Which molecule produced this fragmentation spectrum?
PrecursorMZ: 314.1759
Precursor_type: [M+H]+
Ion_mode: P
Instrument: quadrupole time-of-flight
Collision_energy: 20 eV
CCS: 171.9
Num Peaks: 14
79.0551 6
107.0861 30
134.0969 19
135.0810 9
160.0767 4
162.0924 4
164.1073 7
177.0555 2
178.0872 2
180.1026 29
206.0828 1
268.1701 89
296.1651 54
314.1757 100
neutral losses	H2O (water) to 296.1651, CH2O2 (formic acid (or H2O + CO)) to 268.1701
formula	C19H23NO3
smiles	C(=O)(O)C(C)(CNC(=O)C1CC2C=CC1CC2)c1ccccc1
